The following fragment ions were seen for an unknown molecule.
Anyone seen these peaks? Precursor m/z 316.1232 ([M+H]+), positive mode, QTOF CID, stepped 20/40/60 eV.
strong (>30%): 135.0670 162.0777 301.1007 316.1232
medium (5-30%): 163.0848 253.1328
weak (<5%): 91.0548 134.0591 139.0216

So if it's [M+H]+, the molecule itself is 316.1232 - 1.0073 = 315.1159 Da.
formula_candidates=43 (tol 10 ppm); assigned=C15H17N5OS; error=+1.7 ppm; rdbe=10
Identify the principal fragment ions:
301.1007 C14H15N5OS+, loss of a methyl radical (CH3)
253.1328 C14H15N5+, loss of CH3OS
162.0777 C7H8N5+, loss of C8H10OS
139.0216 C7H7OS+, loss of C8H11N5
135.0670 C6H7N4+, loss of C9H11NOS
The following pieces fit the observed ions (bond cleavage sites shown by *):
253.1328 *c1ccc(CN(C)c2ccc3nnc(C)n3n2)cc1
162.0777 *N(C)c1ccc2nnc(C)n2n1
139.0216 *c1ccc(S(C)=O)cc1
135.0670 *c1ccc2nnc(C)n2n1
Answer: C15H17N5OS, Cc1nnc2ccc(N(C)Cc3ccc(S(C)=O)cc3)nn12
